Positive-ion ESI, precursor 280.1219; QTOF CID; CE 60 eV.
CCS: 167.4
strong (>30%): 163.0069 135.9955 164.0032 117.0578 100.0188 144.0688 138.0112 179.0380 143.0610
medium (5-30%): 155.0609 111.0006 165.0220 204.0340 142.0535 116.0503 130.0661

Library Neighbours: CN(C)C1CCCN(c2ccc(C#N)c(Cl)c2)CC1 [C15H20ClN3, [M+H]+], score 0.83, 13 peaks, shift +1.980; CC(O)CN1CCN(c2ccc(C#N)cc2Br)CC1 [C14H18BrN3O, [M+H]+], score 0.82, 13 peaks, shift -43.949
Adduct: [M+H]+
Formula: C14H18ClN3O
Fragments: 163.0069 C8H4ClN2+, 135.9955 C7H3ClN+, 117.0578 C8H7N+
Smiles: CC(O)CN1CCN(c2cc(Cl)ccc2C#N)CC1
